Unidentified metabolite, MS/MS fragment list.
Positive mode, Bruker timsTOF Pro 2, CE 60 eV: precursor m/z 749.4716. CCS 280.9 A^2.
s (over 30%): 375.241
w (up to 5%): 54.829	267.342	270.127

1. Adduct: [2M+H]+
2. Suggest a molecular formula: C20H30N4O3
3. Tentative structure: [nH]1c(=O)c2c(C)c(CCC(=O)N3CCCC(COCC)C3)c(C)nc2n1C
